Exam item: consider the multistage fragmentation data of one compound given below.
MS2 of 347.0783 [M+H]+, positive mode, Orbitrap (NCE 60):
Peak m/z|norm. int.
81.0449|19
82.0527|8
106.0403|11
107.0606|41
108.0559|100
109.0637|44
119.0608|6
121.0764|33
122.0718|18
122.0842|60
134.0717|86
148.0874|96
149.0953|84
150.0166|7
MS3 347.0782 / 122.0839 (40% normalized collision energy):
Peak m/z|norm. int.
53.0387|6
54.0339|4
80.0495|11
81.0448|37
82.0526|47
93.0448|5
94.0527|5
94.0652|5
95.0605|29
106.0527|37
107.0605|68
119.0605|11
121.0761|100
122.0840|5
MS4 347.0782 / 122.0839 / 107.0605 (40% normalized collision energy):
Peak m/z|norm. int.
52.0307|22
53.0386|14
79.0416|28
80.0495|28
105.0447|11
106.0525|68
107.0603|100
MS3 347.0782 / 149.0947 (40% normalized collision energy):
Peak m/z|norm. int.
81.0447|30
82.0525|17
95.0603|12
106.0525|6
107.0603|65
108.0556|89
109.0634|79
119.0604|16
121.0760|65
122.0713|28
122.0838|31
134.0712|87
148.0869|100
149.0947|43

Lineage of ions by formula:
C13H14F3N4O2S+, minus C6H4F3N2O2S gives C7H10N2+, minus CH3 gives C6H7N2+
C13H14F3N4O2S+, minus C5H3F3NO2S gives C8H11N3+
FORMULA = C13H13F3N4O2S
SMILES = O=S(=O)(Nc1cnc(CC2CC2)nc1)c1c[nH]c(C(F)(F)F)c1
